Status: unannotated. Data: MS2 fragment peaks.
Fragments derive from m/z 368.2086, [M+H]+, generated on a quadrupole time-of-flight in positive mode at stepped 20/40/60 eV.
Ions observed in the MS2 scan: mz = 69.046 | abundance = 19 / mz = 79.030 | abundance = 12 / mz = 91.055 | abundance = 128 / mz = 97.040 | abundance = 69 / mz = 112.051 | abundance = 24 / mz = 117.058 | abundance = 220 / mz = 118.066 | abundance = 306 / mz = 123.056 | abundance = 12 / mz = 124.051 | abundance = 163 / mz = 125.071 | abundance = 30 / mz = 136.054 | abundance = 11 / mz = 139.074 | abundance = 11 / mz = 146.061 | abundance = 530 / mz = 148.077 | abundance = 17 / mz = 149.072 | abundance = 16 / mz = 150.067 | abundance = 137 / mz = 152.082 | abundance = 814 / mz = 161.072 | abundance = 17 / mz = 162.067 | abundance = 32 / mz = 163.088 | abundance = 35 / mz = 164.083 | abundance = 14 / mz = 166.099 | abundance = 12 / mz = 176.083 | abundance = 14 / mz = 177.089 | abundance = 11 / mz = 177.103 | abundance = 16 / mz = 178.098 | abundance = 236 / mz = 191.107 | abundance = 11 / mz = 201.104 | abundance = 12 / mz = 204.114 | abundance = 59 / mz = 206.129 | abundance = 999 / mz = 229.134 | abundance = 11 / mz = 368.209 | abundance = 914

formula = C20H25N5O2
smiles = CCn1ccnc(N2CCC(NC(=O)c3cccnc3C3CC3)CC2)c1=O
